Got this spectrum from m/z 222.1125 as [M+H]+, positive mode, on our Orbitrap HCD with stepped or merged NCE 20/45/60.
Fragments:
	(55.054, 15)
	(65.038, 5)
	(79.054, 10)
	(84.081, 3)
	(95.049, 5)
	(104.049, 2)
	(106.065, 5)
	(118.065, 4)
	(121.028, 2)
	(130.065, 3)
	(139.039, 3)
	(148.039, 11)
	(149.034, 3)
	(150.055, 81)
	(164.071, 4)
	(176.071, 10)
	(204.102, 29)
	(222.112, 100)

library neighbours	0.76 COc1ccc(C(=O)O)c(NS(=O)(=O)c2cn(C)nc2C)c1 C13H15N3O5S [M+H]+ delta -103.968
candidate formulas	C12H15NO3 (+0.1 ppm), C10H17F2NS (+1.1 ppm), C7H16ClN5O (+4.0 ppm), C6H16N5O2P (+4.8 ppm)
formula	C12H15NO3
smiles	O=C(O)c1ccc(N2CCC(O)CC2)cc1
